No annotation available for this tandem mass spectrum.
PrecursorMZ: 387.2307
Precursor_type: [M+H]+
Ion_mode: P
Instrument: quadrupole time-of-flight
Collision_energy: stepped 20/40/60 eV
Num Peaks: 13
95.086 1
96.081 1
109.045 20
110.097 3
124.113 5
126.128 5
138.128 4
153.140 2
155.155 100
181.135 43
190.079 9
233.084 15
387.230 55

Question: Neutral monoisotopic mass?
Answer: 386.2230
Question: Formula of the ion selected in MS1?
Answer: C20H28FN6O+
Question: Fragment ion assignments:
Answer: 233.084 C11H10FN4O+, 190.079 C10H9FN3+, 181.135 C10H17N2O+, 155.155 C9H19N2+, 109.045 C7H6F+
Question: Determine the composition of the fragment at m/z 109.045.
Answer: C7H6F+
Question: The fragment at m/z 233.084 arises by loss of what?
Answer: C9H18N2
Question: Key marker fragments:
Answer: 109.045 = fluorobenzyl
Question: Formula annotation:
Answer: C20H27FN6O
Question: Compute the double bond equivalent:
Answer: 10
Question: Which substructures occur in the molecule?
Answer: tertiary amine, urea, benzene ring, piperidine, pyrrolidine, aryl fluoride
Question: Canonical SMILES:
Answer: CN1CCCC2(CCN(C(=O)NCc3ncn(Cc4cccc(F)c4)n3)C2)C1
